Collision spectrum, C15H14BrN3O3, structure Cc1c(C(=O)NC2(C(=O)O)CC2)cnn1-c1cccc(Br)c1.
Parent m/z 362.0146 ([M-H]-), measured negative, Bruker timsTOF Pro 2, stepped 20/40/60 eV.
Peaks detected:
[78.9183,608] | [155.0606,61] | [162.0655,37] | [169.9598,93] | [234.9869,600] | [318.0253,176] | [362.0142,1000]
